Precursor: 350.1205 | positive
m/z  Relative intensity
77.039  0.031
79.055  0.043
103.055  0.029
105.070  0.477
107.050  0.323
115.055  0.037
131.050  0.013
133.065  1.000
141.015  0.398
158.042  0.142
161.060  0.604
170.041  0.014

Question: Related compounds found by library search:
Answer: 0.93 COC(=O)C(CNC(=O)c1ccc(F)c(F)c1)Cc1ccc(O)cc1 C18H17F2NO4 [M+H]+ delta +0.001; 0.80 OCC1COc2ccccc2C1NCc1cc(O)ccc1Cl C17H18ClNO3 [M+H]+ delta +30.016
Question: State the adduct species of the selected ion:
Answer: [M+H]+
Question: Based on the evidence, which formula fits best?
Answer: C18H17F2NO4
Question: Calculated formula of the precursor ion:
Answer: C18H18F2NO4+
Question: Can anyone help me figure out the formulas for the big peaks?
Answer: 158.042 C7H6F2NO+, 141.015 C7H3F2O+, 133.065 C9H9O+, 107.050 C7H7O+, 79.055 C6H7+, 77.039 C6H5+
Question: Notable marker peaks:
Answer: 107.050 = hydroxybenzyl; 77.039 = phenyl
Question: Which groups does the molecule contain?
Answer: ester, amide, phenol, methoxy, benzene ring, aryl fluoride
Question: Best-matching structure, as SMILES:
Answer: COC(=O)C(CNC(=O)c1c(F)cccc1F)Cc1ccc(O)cc1
Question: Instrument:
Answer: Bruker timsTOF Pro 2
Question: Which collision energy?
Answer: 40 eV
Question: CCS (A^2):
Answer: 171.1
